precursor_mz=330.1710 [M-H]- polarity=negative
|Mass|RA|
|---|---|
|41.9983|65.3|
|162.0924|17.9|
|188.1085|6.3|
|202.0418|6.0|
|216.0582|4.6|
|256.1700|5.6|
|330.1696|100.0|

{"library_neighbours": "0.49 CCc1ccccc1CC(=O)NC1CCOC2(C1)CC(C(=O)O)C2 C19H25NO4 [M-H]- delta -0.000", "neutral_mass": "331.1784", "candidate_formulas": "C19H25NO4 (-0.2 ppm), C11H27ClFN5O3 (-1.1 ppm), C12H22F5N5 (-3.8 ppm), C20H26FNS (+3.9 ppm), C12H22FN7O3 (+4.4 ppm); 16 CHNOPSFCl formulas within 5 ppm", "formula": "C19H25NO4", "precursor_ion": "C19H24NO4-", "fragments": "256.1700 C17H22NO-, 188.1085 C12H14NO-, 162.0924 C10H12NO-, 41.9983 CNO-", "smiles": "O=C(O)C1CC2(CC(NC(=O)c3ccccc3C(C)C)CCO2)C1", "instrument": "Orbitrap ID-X, MSn scans merged into one pseudo-MS2", "collision_energy": "NCE 20/40/45/60 merged"}
